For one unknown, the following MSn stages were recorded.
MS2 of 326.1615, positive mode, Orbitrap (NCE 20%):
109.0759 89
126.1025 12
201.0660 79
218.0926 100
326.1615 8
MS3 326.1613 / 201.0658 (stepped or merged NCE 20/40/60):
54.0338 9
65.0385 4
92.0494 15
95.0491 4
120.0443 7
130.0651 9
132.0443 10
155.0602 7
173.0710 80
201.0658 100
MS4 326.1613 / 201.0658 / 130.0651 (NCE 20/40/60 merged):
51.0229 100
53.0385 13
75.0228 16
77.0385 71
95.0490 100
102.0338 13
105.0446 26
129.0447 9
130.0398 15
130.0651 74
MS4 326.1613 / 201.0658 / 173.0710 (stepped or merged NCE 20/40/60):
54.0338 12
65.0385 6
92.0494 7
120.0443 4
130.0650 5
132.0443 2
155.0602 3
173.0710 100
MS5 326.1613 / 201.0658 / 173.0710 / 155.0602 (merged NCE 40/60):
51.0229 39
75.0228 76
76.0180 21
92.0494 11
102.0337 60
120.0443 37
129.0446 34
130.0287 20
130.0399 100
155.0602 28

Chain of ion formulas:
C17H20N5O2+, minus C6H11N3 gives C11H9N2O2+, minus CO gives C10H9N2O+, minus H2O gives C10H7N2+
adduct	[M+H]+
formula	C17H19N5O2
smiles	Cc1n[nH]c(C)c1CNC(=O)CCc1nc(=O)c2ccccc2[nH]1
